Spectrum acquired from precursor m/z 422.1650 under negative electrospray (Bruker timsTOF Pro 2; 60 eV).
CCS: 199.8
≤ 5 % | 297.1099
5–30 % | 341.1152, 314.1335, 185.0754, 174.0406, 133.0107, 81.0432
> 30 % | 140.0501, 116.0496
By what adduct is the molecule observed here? [M-H]-. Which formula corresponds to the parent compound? C22H25N5O2S. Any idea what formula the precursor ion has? C22H24N5O2S-. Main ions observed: 314.1335 C17H20N3OS-. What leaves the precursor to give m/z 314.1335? C5H4N2O. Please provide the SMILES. Cn1cc(C(=O)NCC2CCN(C(=O)c3cnc(Cc4ccccc4)s3)CC2)cn1.
